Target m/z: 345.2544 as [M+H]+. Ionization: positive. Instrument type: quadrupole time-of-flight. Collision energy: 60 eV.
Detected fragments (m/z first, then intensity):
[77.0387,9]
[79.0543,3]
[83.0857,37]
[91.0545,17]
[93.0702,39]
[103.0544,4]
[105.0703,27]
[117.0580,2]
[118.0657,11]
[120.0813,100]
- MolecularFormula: C21H32N2O2
- Give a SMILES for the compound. CC1CN(Cc2ccccc2CNC(=O)C2CCCCC2)CC(C)O1
- Common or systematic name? N-({2-[(2,6-dimethylmorpholin-4-yl)methyl]phenyl}methyl)cyclohexanecarboxamide
